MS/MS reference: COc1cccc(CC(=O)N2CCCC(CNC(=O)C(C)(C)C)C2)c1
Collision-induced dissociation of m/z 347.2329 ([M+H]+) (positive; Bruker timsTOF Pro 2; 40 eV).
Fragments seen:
# DOMINANT (>30%)
98.097 [C6H12N+]; 121.065 [C8H9O+]; 199.182 [C11H23N2O+]
# INTERMEDIATE (5-30%)
96.081 [C6H10N+]; 115.123 [C6H15N2+]; 162.092 [C10H12NO+]; 246.150 [C15H20NO2+]; 263.177 [C15H23N2O2+]
CCS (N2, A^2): 186.2
